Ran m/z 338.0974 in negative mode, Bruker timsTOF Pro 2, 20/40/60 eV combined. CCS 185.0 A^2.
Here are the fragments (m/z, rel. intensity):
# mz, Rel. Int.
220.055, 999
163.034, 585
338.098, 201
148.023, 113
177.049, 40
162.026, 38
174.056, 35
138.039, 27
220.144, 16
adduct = [M-H]-
formula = C18H17N3O2S
smiles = c1(C)cccc2sc(NC(=O)CNC(=O)Cc3ccccc3)nc12
